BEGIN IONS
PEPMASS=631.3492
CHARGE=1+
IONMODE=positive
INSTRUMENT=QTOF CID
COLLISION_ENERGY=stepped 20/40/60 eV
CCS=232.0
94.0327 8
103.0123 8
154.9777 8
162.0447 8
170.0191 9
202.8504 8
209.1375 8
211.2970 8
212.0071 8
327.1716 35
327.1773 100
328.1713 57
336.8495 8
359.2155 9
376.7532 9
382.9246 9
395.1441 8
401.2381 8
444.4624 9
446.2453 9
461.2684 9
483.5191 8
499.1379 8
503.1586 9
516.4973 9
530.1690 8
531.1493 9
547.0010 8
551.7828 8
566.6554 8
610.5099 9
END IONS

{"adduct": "[2M+Na]+", "formula": "C17H24N2O3", "smiles": "COc1cc(CNC(=O)N2CCOCC2C2CC2)ccc1C"}
